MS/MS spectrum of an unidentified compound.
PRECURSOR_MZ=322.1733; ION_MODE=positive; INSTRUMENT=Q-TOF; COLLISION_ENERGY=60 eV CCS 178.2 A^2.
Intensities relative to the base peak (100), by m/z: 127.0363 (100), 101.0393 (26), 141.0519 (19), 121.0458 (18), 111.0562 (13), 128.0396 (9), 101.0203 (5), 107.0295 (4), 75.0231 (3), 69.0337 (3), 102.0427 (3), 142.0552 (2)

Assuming [M+H]+, what neutral mass results? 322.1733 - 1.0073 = 321.1660 Da.
Within 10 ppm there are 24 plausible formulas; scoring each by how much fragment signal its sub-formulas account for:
C12H19N9O2 -0.5 ppm, 81%
C14H22F3N3O2 -1.2 ppm, 75%
C17H21F2N3O +2.4 ppm, 99%
C10H18F3N9 +7.2 ppm, 73%
C14H25F2N3OS -8.1 ppm, 74%
Flag: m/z 107.0295 has no C12H19N9O2-derived formula; C17H21F2N3O gives C7H4F+.
Most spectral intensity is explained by C17H21F2N3O; it sits at +2.4 ppm with RDBE 8.
Assigned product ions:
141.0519 C8H7F2+, loss of C9H15N3O
127.0363 C7H5F2+, loss of C10H17N3O
111.0562 C5H7N2O+, loss of C12H15F2N
107.0295 C7H4F+, loss of C10H18FN3O
75.0231 C6H3+, loss of C11H19F2N3O
Product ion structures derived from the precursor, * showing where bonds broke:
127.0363 *C(*)c1ccc(F)cc1F
111.0562 *c1nnc(C2CC2)o1
Name: [(5-cyclopropyl-1,3,4-oxadiazol-2-yl)methyl][1-(2,4-difluorophenyl)-2,2-dimethylpropyl]amine; Formula: C17H21F2N3O; SMILES: c1cc(C(NCc2nnc(C3CC3)o2)C(C)(C)C)c(F)cc1F
